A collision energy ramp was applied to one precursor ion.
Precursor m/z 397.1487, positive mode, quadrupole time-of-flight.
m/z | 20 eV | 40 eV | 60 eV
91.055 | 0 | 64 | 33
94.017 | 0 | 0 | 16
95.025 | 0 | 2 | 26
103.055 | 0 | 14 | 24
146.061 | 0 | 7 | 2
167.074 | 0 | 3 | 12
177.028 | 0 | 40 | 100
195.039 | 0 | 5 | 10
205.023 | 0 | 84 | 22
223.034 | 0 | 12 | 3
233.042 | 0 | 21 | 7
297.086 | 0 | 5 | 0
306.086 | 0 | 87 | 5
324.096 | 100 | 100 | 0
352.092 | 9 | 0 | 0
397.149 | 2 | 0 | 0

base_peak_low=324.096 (C15H13F3N3O2+); base_peak_high=177.028 (C6H4F3N2O+)
adduct: [M+H]+
formula: C18H19F3N4O3
smiles: C(=O)(NC(Cc1ccccc1)C(=O)N(C)C)c1ccc(OCC(F)(F)F)nn1
